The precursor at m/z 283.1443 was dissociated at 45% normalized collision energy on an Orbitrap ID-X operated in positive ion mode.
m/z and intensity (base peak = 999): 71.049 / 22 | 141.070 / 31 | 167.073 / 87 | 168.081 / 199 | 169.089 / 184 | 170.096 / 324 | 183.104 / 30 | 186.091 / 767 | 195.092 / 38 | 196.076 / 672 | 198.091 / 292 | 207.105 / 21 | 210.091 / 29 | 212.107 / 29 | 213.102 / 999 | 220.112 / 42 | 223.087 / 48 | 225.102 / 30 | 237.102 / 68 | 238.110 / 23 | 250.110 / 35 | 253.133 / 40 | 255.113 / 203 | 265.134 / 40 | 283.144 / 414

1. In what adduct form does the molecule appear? [M+H]+
2. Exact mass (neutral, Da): 282.1368
3. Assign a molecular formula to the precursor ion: C17H19N2O2+
4. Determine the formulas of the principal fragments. 255.113 C15H15N2O2+; 213.102 C13H13N2O+; 198.091 C13H12NO+; 196.076 C13H10NO+; 170.096 C12H12N+; 169.089 C12H11N+; 168.081 C12H10N+; 167.073 C12H9N+
5. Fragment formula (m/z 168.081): C12H10N+
6. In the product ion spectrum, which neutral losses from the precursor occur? C2H4 (ethylene) to 255.113
7. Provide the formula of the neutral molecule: C17H18N2O2
8. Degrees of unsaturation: 10
9. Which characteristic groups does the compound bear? amide, benzene ring, pyridine
10. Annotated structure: Cc1cccc(-c2cncc(C(=O)NC3CCOC3)c2)c1
